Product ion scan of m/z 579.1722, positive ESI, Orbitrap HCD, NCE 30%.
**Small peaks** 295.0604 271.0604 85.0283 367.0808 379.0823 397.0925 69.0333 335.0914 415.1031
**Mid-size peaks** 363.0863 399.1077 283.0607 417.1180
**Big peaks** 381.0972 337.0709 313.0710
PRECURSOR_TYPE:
[M+H]+
Top-ranked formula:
C27H30O14
Canonical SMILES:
O1C(C)C(O)C(O)C(O)C1Oc1cc(O)c2c(=O)cc(-c3ccc(O)cc3)oc2c1C1OC(CO)C(O)C(O)C1O
